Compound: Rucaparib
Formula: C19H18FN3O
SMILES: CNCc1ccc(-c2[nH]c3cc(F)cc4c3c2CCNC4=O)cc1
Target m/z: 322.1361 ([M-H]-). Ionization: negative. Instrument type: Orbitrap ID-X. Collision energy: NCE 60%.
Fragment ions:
#m/z (Th);rel_int;Annotation
292.1006;100;C18H13FN2O-
291.0926;16;C18H12FN2O-
249.0960;6;C17H12FN-
41.9981;11;CNO-
